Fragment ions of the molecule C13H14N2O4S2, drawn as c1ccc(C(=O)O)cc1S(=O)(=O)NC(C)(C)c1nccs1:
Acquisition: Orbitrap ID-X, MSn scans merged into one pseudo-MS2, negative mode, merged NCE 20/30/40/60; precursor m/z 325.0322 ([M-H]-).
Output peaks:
50.0033 30
56.0504 3
61.9705 7
63.9623 12
78.9733 12
79.9811 8
83.9911 100
92.0505 22
120.0123 8
134.0195 2
156.0124 43
171.0926 6
195.0231 5
196.0433 4
205.0106 75
214.0001 8
232.0311 8
240.0336 19
281.0422 49
325.0325 58
